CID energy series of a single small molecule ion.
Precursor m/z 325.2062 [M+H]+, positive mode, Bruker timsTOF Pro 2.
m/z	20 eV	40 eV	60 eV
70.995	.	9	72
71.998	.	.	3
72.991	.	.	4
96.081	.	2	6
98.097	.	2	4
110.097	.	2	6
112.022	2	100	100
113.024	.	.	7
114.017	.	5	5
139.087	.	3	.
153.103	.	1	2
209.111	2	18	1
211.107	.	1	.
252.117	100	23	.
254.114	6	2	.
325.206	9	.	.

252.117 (C12H18N3OS+) rules the low-energy spectrum, and 112.022 (C5H6NS+) rules the high-energy one.
{"formula": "C16H28N4OS", "smiles": "Cc1nc(CN2CCC(CNC(=O)NC(C)(C)C)CC2)cs1"}
